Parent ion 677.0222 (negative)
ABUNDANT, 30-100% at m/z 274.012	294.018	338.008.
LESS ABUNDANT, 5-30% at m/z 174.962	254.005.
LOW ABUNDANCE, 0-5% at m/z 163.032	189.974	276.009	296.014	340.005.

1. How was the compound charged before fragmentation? [2M-H]-
2. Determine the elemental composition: C12H12ClF2NO4S
3. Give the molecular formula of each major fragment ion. 174.962 C6H4ClO2S-
4. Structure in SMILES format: O=C(O)C1CN(S(=O)(=O)c2cccc(Cl)c2)CCC1(F)F
5. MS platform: Bruker timsTOF Pro 2
6. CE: 20/40/60 eV combined
7. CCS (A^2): 227.3
